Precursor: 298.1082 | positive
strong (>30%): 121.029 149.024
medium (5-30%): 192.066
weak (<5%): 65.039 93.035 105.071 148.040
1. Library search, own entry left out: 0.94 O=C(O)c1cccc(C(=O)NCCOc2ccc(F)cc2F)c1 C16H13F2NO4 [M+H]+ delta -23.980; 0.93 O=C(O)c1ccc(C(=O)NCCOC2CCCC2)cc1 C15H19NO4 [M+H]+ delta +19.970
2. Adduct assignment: [M+H]+
3. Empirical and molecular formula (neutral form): C17H15NO4
4. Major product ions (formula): 192.066 C10H10NO3+, 149.024 C8H5O3+, 148.040 C8H6NO2+, 121.029 C7H5O2+
5. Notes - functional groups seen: carboxylic acid; amide; benzene ring
6. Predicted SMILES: c1cc(C(=O)O)cc(C(=O)N2CCOc3ccccc3C2)c1
7. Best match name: 3-(2,3,4,5-tetrahydro-1,4-benzoxazepine-4-carbonyl)benzoic acid
8. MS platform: Bruker timsTOF Pro 2
9. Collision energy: 40 eV
10. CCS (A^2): 167.5
